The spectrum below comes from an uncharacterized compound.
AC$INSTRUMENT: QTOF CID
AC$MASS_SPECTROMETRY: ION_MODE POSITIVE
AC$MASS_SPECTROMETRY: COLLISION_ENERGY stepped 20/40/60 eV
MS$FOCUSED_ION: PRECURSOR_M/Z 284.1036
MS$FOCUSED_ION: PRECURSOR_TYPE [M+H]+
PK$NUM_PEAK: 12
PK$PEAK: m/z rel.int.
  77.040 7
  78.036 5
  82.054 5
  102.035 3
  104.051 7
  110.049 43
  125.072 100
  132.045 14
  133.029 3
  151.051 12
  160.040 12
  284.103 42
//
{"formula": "C15H13N3O3", "smiles": "COc1cccnc1NC(=O)Cc1noc2ccccc12", "name": "2-(1,2-benzoxazol-3-yl)-N-(3-methoxypyridin-2-yl)acetamide"}
